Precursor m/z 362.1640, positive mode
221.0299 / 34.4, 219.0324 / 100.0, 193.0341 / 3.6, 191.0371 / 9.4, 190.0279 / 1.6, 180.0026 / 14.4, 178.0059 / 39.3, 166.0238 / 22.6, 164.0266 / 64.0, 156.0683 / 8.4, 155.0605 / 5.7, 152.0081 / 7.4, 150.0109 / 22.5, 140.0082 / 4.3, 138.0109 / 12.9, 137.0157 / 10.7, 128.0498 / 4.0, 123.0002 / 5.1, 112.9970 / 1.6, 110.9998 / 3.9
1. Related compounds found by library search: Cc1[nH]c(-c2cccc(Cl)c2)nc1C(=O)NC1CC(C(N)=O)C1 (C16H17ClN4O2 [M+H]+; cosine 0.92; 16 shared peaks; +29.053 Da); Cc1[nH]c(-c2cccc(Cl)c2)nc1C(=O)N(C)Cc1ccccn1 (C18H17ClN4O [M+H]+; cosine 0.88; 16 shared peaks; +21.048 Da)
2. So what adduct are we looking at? [M+H]+
3. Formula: C19H24ClN3O2
4. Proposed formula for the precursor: C19H25ClN3O2+
5. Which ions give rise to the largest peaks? 219.0324 C11H8ClN2O+; 191.0371 C10H8ClN2+; 156.0683 C10H8N2+; 155.0605 C10H7N2+; 110.9998 C6H4Cl+
6. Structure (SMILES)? CCCC1(O)CCN(C(=O)c2nc(-c3cccc(Cl)c3)[nH]c2C)CC1
7. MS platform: Bruker timsTOF Pro 2
8. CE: 60 eV
9. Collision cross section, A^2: 193.7
